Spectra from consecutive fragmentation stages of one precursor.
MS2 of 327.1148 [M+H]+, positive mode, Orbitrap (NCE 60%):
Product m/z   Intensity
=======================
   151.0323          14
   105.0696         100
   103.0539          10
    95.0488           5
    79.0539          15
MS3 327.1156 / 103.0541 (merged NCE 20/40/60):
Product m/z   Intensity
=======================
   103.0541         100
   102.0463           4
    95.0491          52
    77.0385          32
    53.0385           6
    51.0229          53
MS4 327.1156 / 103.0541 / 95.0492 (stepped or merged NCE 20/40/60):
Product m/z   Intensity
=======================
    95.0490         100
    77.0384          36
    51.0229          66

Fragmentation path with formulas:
C18H19N2O2S+, minus C10H12N2O2S gives C8H7+
What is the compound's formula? C18H18N2O2S. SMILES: n1c(SCCc2ccccc2)n(CCC(=O)O)c2ccccc12.
